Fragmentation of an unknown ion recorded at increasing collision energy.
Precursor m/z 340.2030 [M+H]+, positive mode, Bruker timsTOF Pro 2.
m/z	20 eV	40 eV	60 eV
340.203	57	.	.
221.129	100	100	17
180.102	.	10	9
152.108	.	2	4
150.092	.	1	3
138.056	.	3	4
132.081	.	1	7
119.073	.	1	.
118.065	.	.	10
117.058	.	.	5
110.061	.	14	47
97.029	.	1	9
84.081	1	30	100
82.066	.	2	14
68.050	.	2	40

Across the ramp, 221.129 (C12H17N2O2+) is the base peak at the low end and 84.081 (C5H10N+) at the high end.
Major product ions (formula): 221.129 C12H17N2O2+, 180.102 C10H14NO2+, 118.065 C8H8N+, 110.061 C6H8NO+, 84.081 C5H10N+, 82.066 C5H8N+, 68.050 C4H6N+. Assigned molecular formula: C20H25N3O2. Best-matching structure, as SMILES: Cc1noc(C)c1CC(=O)N1CCCC1CN1CCc2ccccc21.
